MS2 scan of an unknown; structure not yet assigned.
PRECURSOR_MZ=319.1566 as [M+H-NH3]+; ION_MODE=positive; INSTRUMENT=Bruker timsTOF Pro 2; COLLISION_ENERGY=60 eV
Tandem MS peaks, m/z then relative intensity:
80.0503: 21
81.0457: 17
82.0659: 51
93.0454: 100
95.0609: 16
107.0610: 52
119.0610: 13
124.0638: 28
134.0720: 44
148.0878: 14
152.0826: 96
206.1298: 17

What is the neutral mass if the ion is [M+H-NH3]+? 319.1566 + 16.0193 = 335.1759 Da.
The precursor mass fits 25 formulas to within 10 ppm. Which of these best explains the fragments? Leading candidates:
C16H22FN5O2 +0.4 ppm, 100%
C11H23ClFN9 +2.9 ppm, 100%
C13H23F2N5O3 -3.1 ppm, 100%
C19H21N5O +3.8 ppm, 100%
Fragment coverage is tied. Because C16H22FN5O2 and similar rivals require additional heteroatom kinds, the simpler C19H21N5O is chosen (+3.8 ppm; RDBE 12).
Fragments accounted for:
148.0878 C8H10N3+, loss of C11H9NO
134.0720 C7H8N3+, loss of C12H11NO
119.0610 C7H7N2+, loss of C12H12N2O
95.0609 C5H7N2+, loss of C14H12N2O
93.0454 C5H5N2+, loss of C14H14N2O
81.0457 C4H5N2+, loss of C15H14N2O
80.0503 C5H6N+, loss of C14H13N3O
Fragment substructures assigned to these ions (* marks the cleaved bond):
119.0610 *NCc1ccc(N*)cc1
95.0609 *Cc1cn(C)nc1*
93.0454 *Cc1cn(C)nc1*
81.0457 *c1cn(C)nc1*
What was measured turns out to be Cn1cc(CNc2ccc(CNC(N)=O)cc2)c(-c2ccccc2)n1, i.e. C19H21N5O.
